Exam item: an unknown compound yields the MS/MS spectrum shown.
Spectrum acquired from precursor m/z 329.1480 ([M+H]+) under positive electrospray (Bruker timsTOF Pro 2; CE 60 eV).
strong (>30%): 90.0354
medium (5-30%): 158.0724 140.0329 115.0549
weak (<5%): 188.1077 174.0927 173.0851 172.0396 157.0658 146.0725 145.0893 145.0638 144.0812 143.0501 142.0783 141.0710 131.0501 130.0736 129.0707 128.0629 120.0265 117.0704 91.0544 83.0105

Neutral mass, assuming [M+H]+: 329.1480 - 1.0073 = 328.1407 Da.
Taking C16H19F3N2O2 from the 50 candidates at 10 ppm (+2.6 ppm error, RDBE 7).
Annotated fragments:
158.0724 C11H10O+, loss of C5H10F3N2O
145.0638 C10H9O+, loss of C6H11F3N2O
140.0329 C4H5F3NO+, loss of C12H15NO
Fragments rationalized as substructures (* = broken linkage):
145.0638 *c1ccc(OC)cc1C1(*)CC1
140.0329 *C(=O)N(C)CC(F)(F)F
Identified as COc1ccc2c(c1)C1(CC1)CN(C(=O)N(C)CC(F)(F)F)C2 (molecular formula C16H19F3N2O2).
